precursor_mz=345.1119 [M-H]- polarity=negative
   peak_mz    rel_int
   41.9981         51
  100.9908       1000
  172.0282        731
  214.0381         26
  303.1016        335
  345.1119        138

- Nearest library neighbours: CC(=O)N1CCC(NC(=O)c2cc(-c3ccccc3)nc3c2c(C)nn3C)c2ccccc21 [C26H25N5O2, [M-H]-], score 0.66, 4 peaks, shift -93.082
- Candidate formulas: C17H18F4O3 (-0.1 ppm), C17H19ClN4O2 (-1.4 ppm), C11H19F4N4O2P (+2.9 ppm), C10H15F5N6O2 (+4.4 ppm), C10H24ClFN6S2 (+4.4 ppm); 44 CHNOPSFCl formulas within 5 ppm
- Which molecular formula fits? C17H19ClN4O2
- Which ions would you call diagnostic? 41.9981 = cyanate
- Give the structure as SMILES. CC(=O)N1CCC(NC(=O)CCn2cc(Cl)cn2)c2ccccc21
- Instrument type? Orbitrap ID-X
- CE: NCE 20/30/60 merged
